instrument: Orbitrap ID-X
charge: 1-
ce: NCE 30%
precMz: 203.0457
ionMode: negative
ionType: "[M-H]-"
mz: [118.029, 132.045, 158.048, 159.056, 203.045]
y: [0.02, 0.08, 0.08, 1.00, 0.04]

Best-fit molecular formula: C10H8N2O3. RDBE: 8. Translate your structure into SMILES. O=C(O)c1cc(-n2ccnc2)ccc1O.
